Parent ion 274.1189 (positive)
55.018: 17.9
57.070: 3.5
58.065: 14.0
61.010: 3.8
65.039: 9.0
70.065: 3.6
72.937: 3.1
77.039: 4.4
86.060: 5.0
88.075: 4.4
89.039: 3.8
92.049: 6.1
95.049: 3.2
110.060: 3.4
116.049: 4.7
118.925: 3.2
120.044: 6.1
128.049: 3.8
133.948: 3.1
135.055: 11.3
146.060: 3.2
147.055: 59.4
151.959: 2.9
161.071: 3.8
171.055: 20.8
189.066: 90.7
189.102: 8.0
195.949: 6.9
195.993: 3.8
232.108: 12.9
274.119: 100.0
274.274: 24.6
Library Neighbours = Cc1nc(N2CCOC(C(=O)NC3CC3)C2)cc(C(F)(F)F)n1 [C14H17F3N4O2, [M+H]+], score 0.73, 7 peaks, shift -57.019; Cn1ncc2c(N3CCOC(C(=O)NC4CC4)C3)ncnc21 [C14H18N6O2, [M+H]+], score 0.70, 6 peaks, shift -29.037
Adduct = [M+H]+
Neutral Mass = 273.1113
Formula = C14H15N3O3
Rdbe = 9
Smiles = CC1C(=O)N(c2ccc3c(c2)NC(=O)CC3)C(=O)N1C
Instrument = Orbitrap ID-X, MSn scans merged into one pseudo-MS2
Collision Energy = NCE 20/40/45/60 merged
